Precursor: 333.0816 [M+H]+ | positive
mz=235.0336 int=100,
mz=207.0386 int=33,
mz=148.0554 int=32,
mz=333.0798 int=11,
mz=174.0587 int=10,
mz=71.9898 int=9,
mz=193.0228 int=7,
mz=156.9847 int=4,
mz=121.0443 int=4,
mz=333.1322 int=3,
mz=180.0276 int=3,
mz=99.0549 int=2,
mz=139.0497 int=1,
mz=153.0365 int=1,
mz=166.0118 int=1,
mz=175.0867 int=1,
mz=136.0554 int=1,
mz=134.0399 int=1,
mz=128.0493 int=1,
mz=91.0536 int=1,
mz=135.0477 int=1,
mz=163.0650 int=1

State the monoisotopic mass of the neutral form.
332.0743
Possible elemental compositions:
C15H13FN4O2S (0.0 ppm), C13H16O10 (-0.1 ppm), C13H7F3N8 (-0.8 ppm); 43 CHNOPSFCl formulas within 5 ppm
Provide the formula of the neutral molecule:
C15H13FN4O2S
Fragmentation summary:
235.0336 C11H8FN2OS+, 207.0386 C10H8FN2S+, 193.0228 C9H6FN2S+, 71.9898 C2H2NS+
RDB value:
11
Connectivity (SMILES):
Cc1cc(NC(=O)CSc2nccn2-c2ccc(F)cc2)no1
Instrument:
Orbitrap ID-X
Which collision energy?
stepped or merged NCE 20/30/60
